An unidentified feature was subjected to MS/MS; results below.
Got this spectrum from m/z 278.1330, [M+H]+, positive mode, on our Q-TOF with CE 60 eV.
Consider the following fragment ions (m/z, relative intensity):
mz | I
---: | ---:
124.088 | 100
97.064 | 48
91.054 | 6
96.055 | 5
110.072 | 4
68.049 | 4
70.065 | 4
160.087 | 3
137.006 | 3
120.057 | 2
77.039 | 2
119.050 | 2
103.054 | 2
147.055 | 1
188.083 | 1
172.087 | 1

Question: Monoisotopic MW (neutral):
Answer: 277.1249
Question: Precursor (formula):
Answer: C14H20N3OS+
Question: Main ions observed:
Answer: 160.087 C9H10N3+; 124.088 C6H10N3+; 110.072 C5H8N3+; 96.055 C4H6N3+; 91.054 C7H7+
Question: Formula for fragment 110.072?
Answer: C5H8N3+
Question: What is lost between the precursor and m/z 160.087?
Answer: C5H10OS
Question: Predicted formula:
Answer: C14H19N3OS
Question: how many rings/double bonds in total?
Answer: 7
Question: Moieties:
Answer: thioether, benzene ring
Question: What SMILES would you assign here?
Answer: CCSc1ccccc1OCc1nnc(C)n1CC
Question: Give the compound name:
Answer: 4-ethyl-3-{[2-(ethylsulfanyl)phenoxy]methyl}-5-methyl-4H-1,2,4-triazole
